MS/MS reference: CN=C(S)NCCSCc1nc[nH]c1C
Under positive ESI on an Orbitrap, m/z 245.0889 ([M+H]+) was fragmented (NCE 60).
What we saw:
+++ [30-100%]: 95.060 [C5H7N2+]. ++ [5-30%]: 117.048 [C4H9N2S+], 61.011 [C2H5S+], 54.034 [C3H4N+], 44.049 [C2H6N+]. + [0-5%]: 74.006 [C2H4NS+], 42.034 [C2H4N+].
